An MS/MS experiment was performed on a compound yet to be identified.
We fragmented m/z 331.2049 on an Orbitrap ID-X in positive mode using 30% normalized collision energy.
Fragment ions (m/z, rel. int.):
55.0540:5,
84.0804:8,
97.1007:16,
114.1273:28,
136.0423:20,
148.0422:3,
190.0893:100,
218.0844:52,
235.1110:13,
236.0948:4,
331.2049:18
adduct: [M+H]+
formula: C16H30N2O3S
groups: amide; sulfonamide; piperidine
smiles: C1CC(C(=O)NC2CCCCC2C)CCN1S(=O)(=O)CCC
